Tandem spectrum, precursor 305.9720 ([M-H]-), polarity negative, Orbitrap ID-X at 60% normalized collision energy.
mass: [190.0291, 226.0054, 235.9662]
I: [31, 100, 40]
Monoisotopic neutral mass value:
306.9803
Formula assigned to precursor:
C14H6Cl2NO3-
Propose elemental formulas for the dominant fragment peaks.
226.0054 C13H5ClNO-, 190.0291 C13H4NO-
What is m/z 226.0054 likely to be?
C13H5ClNO-
Name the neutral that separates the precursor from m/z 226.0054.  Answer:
CHClO2
Molecular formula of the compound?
C14H7Cl2NO3
Unsaturation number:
11
What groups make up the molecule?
carboxylic acid; benzene ring; aryl chloride
Identify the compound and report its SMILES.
O=C(O)c1ccc(-c2nc3cc(Cl)cc(Cl)c3o2)cc1
